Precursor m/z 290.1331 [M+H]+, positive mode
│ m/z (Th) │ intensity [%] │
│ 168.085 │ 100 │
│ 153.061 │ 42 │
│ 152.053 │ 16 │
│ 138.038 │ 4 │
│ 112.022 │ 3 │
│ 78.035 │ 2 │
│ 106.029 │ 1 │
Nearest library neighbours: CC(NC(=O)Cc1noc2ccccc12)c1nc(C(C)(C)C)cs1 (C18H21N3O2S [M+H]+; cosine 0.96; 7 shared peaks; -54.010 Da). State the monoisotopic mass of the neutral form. 289.1249. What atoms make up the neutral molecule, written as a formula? C15H19N3OS. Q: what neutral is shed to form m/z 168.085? C6H6N2O. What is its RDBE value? 8. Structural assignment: CC(NC(=O)c1ccccn1)c1nc(C(C)(C)C)cs1. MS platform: Bruker timsTOF Pro 2. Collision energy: 40 eV.
